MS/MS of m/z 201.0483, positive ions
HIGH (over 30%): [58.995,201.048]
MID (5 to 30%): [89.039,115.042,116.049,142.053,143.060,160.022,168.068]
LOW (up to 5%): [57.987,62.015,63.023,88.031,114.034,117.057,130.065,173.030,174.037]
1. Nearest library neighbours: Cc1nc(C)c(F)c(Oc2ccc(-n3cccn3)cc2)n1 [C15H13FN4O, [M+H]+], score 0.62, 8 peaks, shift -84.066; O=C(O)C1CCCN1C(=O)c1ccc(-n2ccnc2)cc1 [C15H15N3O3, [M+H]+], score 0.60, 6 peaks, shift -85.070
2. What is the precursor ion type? [M+H]+
3. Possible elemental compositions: C5H7F3N2O3 (+0.7 ppm), C11H8N2S (+1.0 ppm), C6H11F2O3P (-1.8 ppm), C10H10ClFO (+3.0 ppm), C9H10FO2P (+3.9 ppm); 7 CHNOPSFCl formulas within 5 ppm
4. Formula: C11H8N2S
5. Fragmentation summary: 116.049 C8H6N+; 115.042 C8H5N+; 114.034 C8H4N+
6. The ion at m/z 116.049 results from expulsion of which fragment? C3H3NS
7. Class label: Organoheterocyclic compounds > Indoles and derivatives > Indoles
8. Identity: Camalexin
9. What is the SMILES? c1ccc2c(-c3nccs3)c[nH]c2c1
10. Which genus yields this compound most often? Arabidopsis
11. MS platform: Orbitrap ID-X, MSn scans merged into one pseudo-MS2
12. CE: NCE 20/40/60 merged
